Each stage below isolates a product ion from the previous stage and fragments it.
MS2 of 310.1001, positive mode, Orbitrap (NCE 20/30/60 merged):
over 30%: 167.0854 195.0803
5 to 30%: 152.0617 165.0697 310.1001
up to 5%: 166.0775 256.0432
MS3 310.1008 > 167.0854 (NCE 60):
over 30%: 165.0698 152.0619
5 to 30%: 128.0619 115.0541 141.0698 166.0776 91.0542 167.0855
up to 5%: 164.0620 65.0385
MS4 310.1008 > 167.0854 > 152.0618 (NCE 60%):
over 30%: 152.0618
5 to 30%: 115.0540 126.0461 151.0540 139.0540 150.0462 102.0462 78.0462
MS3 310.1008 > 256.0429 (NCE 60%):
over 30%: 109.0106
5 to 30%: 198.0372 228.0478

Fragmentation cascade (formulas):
C17H16N3OS+ -(C4H5N3OS)-> C13H11+ -(CH3)-> C12H8+
ADDUCT	[M+H]+
FORMULA	C17H15N3OS
SMILES	Cn1cnnc1SCc1ccc(C(=O)c2ccccc2)cc1
